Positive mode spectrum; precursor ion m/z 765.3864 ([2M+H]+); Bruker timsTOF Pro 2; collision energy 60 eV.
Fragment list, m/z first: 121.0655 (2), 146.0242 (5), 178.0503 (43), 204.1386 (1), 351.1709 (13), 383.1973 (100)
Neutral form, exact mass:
382.1893
Best-matching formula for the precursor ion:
C44H53N4O8+
Fragment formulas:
383.1973 C22H27N2O4+, 351.1709 C21H23N2O3+, 178.0503 C9H8NO3+
m/z 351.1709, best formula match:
C21H23N2O3+
State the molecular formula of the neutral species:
C22H26N2O4
Rings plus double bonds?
11
Detected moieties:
amide; methoxy; carbamate; benzene ring; piperidine
Inferred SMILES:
COC(=O)Nc1cccc(C(=O)N2CCC(Cc3ccc(OC)cc3)CC2)c1
